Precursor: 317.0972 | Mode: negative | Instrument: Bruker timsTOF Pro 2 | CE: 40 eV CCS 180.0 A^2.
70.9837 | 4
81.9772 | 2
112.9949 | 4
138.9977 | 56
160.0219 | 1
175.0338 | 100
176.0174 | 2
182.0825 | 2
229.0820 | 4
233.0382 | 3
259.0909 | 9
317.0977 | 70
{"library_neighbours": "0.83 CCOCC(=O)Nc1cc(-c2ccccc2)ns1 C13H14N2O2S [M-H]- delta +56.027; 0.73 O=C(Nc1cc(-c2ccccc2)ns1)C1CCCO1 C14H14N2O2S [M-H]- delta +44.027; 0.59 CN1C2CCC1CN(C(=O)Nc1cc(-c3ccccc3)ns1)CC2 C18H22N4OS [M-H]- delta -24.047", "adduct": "[M-H]-", "neutral_mass": "318.1038", "candidate_formulas": "C16H18N2O3S (+2.1 ppm), C14H20FO5P (+3.9 ppm), C17H19O4P (+7.5 ppm), C16H21ClF2S (+7.6 ppm); 65 CHNOPSFCl formulas within 10 ppm", "formula": "C16H18N2O3S", "smiles": "O=C(COCC1CCCO1)Nc1cc(-c2ccccc2)ns1"}
